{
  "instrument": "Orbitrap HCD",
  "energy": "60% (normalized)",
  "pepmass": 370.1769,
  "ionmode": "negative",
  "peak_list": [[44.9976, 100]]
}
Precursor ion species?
[M+HCOO]-
What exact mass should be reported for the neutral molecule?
325.1790
Molecular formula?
C19H23N3O2
What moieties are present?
amide, benzene ring, pyridine
Putative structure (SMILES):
CC(C)(C)c1ccc(C(=O)NCCNC(=O)c2ccccn2)cc1
Assigned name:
N-{2-[(4-tert-butylbenzoyl)amino]ethyl}-2-pyridinecarboxamide
